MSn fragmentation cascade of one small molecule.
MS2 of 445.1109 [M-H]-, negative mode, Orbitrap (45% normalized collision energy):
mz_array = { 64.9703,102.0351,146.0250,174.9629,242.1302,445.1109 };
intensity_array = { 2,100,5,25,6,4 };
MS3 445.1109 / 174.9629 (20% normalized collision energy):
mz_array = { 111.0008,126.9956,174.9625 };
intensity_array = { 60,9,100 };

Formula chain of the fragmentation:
C21H22ClN4O3S-, minus C15H18N4O gives C6H4ClO2S-
- Molecular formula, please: C21H23ClN4O3S
- What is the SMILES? O=c1c2ccccc2c(CNS(=O)(=O)c2cccc(Cl)c2)nn1CCN1CCCC1
